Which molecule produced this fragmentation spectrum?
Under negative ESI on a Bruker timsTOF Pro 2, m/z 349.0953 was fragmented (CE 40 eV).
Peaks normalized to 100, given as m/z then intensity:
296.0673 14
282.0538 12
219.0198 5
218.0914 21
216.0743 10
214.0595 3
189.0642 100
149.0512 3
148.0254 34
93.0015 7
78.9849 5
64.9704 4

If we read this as [M-H]-, the neutral should be 349.0953 + 1.0073 = 350.1026 Da.
Accurate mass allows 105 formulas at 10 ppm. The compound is C13H17F3N4O2S (+0.4 ppm, 6 rings plus double bonds).
Top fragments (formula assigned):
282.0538 C9H11F3N3O2S-, loss of C4H5N
218.0914 C9H11F3N3-, loss of C4H5NO2S
216.0743 C9H9F3N3-, loss of C4H7NO2S
189.0642 C8H8F3N2-, loss of C5H8N2O2S
93.0015 C2H5O2S-, loss of C11H11F3N4
78.9849 CH3O2S-, loss of C12H13F3N4
64.9704 HO2S-, loss of C13H15F3N4
Bond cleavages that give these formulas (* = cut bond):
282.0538 *S(=O)(=O)NCC1CCc2nc(C(F)(F)F)cn2C1
218.0914 *NCC1CCc2nc(C(F)(F)F)cn2C1
216.0743 *NCC1CCc2nc(C(F)(F)F)cn2C1
189.0642 *C1CCc2nc(C(F)(F)F)cn2C1
Best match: 3-cyano-N-{[2-(trifluoromethyl)-5H,6H,7H,8H-imidazo[1,2-a]pyridin-6-yl]methyl}propane-1-sulfonamide (C13H17F3N4O2S), SMILES N#CCCCS(=O)(=O)NCC1CCc2nc(C(F)(F)F)cn2C1
